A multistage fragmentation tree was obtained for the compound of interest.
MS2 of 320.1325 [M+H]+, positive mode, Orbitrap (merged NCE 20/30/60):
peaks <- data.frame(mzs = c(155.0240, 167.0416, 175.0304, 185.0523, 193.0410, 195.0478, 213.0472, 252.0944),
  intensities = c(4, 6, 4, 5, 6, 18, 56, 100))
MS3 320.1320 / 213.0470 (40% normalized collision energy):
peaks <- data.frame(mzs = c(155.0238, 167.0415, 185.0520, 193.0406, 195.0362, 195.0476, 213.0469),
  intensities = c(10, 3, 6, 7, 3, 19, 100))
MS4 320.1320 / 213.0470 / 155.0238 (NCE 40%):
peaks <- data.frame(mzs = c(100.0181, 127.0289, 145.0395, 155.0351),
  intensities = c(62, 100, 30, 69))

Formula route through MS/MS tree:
C15H16F2N5O+, minus C3H10FN3 gives C12H6FN2O+, minus C3H3F gives C9H3N2O+
1. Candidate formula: C15H15F2N5O
2. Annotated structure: CN(CCn1cccn1)C(=O)c1cccc2[nH]c(C(F)F)nc12
